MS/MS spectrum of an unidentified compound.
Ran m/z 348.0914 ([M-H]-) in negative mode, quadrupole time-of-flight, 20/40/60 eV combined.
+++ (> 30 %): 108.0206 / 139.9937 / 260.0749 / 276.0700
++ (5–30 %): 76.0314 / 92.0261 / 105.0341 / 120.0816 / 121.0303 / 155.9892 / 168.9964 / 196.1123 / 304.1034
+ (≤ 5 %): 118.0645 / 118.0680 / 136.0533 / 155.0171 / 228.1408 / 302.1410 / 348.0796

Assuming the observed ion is [M-H]-, M is 348.0914 + 1.0073 = 349.0987 Da.
Elemental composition C17H19NO5S (+0.8 ppm, RDBE 9), picked from 84 formulas within 10 ppm.
The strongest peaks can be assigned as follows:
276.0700 C14H14NO3S-, loss of C3H4O2
260.0749 C14H14NO2S-, loss of C3H4O3
168.9964 C7H5O3S-, loss of C10H13NO2
139.9937 C6H4O2S-, loss of C11H14NO3
121.0303 C7H5O2-, loss of C10H13NO3S
120.0816 C8H10N-, loss of C9H8O5S
108.0206 C6H4O2-, loss of C11H14NO3S
92.0261 C6H4O-, loss of C11H14NO4S
76.0314 C6H4-, loss of C11H14NO5S
Conclusion: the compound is CCOc1ccc(S(=O)(=O)N(CC)c2ccccc2)cc1C(=O)O, formula C17H19NO5S.
